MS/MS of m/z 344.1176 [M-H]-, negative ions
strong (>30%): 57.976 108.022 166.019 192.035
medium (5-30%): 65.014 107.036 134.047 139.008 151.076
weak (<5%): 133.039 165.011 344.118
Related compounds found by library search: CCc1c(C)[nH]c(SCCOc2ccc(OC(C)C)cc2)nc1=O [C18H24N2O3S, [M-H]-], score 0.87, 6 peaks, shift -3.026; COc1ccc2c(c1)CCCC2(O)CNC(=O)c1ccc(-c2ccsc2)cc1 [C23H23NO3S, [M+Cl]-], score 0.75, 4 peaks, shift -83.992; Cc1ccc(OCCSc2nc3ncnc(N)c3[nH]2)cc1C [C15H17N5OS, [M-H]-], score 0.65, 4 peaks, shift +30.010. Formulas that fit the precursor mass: C16H19N5O2S (-3.1 ppm), C15H24Cl2F3N (+3.1 ppm), C16H16FN5O3 (+3.4 ppm), C8H21ClFN9OS (-3.9 ppm), C14H18F3N5S (+4.0 ppm); 31 CHNOPSFCl formulas within 5 ppm. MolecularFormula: C16H19N5O2S. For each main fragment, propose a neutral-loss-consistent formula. 192.035 C7H6N5S-, 166.019 C5H4N5S-, 108.022 C6H4O2-. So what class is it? Purines and purine derivatives. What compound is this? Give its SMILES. CCCOc1ccc(OCCSc2nc3ncnc(N)c3[nH]2)cc1. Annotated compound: 8-{[2-(4-propoxyphenoxy)ethyl]sulfanyl}-9H-purin-6-amine. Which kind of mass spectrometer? Orbitrap ID-X, MSn scans merged into one pseudo-MS2. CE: NCE 20/30/40/60 merged.
